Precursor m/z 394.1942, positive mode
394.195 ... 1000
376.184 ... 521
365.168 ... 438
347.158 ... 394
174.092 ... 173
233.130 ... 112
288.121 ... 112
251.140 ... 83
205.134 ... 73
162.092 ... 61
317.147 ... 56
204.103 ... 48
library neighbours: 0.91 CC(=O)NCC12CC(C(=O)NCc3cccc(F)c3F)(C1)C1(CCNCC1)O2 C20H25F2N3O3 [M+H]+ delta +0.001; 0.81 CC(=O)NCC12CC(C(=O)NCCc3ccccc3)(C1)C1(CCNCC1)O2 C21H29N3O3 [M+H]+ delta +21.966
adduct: [M+H]+
neutral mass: 393.1864
formula: C20H25F2N3O3
smiles: CC(=O)NCC12CC(C(=O)NCc3cc(F)cc(F)c3)(C1)C1(CCNCC1)O2
instrument: Bruker timsTOF Pro 2
collision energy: 20 eV
ccs: 196.1
